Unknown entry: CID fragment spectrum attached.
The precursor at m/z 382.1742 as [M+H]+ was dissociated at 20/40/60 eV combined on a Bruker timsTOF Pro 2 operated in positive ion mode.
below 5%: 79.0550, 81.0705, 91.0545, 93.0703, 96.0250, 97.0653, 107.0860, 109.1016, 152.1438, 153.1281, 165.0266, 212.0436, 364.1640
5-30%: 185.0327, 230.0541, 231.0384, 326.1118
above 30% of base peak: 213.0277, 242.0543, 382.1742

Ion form [M+H]+; neutral M computed as 382.1742 - 1.0073 = 381.1669.
Mass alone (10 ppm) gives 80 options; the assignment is C19H22F3N3O2, error +1.3 ppm, RDBE 9.
Product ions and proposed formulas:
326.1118 C15H15F3N3O2+, loss of C4H8
242.0543 C10H7F3N3O+, loss of C9H16O
230.0541 C9H7F3N3O+, loss of C10H16O
213.0277 C9H4F3N2O+, loss of C10H19NO
185.0327 C8H4F3N2+, loss of C11H19NO2
Pieces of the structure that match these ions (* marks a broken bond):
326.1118 *N(CC1(*)CCOCC1)C(=O)c1cccn2cc(C(F)(F)F)nc12
242.0543 *CN(*)C(=O)c1cccn2cc(C(F)(F)F)nc12
230.0541 *N(*)C(=O)c1cccn2cc(C(F)(F)F)nc12
213.0277 *C(=O)c1cccn2cc(C(F)(F)F)nc12
Spectrum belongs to 1-(propan-2-yl)-2-[2-(trifluoromethyl)imidazo[1,2-a]pyridine-8-carbonyl]-7-oxa-2-azaspiro[3.5]nonane (C19H22F3N3O2); structure given as C1N(C(=O)c2cccn3cc(C(F)(F)F)nc23)C(C(C)C)C12CCOCC2.
Caveat: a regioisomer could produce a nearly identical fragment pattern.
